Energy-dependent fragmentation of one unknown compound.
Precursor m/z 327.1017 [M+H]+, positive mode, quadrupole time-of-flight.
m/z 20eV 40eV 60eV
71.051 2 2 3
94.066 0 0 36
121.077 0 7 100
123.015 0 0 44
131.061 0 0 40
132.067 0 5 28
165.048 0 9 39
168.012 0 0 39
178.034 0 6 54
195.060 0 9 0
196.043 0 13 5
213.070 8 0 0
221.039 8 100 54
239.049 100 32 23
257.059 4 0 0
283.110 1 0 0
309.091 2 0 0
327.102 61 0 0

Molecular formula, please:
C14H18N2O5S
Annotated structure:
O=C(O)c1csc(C2CCN(C(=O)OC3CCOC3)CC2)n1
